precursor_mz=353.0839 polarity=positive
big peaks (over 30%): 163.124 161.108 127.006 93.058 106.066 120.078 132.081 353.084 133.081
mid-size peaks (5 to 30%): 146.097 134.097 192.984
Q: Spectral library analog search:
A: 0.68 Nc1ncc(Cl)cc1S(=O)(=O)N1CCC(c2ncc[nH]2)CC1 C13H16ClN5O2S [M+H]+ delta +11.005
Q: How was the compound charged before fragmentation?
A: [M+H]+
Q: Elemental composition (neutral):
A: C15H17ClN4O2S
Q: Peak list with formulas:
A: 163.124 C10H15N2+; 161.108 C10H13N2+; 127.006 C5H4ClN2+; 106.066 C7H8N+; 93.058 C6H7N+
Q: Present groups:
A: sulfonamide, pyridine, pyrrolidine, aryl chloride
Q: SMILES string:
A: Nc1ncc(Cl)cc1S(=O)(=O)N1CCC(Cc2ccncc2)C1
Q: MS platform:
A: Bruker timsTOF Pro 2
Q: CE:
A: 40 eV
Q: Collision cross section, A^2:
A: 178.3
